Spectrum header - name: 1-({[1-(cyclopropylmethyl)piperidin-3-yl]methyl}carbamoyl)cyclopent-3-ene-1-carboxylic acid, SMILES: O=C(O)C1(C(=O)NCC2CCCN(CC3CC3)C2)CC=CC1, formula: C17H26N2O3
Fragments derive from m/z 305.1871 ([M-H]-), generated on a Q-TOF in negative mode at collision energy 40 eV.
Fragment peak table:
<peaks>
(259.1814 100%) <C16H23N2O->
(65.0387 17%) <C5H5->
(261.2003 8%) <C16H25N2O->
(110.0599 7%) <C6H8NO->
(260.1794 2%)
</peaks>
CCS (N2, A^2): 189.6
